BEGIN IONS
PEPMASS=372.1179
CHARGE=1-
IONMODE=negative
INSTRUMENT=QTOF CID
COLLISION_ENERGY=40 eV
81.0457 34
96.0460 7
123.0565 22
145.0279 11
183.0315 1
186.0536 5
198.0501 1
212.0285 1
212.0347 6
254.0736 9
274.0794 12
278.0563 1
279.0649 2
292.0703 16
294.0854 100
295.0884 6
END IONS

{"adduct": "[M+HCOO]-", "neutral_mass": "327.1195", "precursor_ion": "C16H17F3N3O4-", "fragments": "294.0854 C14H11F3N3O-; 292.0703 C14H9F3N3O-; 274.0794 C14H10F2N3O-; 254.0736 C14H9FN3O-; 186.0536 C9H7F3N-; 145.0279 C7H4F3-; 123.0565 C6H7N2O-; 81.0457 C4H5N2-", "formula": "C15H16F3N3O2", "rdbe": "8", "groups": "amide; methoxy; benzene ring; pyrazole; trifluoromethyl", "smiles": "COCC(NC(=O)c1cnn(C)c1)c1cccc(C(F)(F)F)c1"}
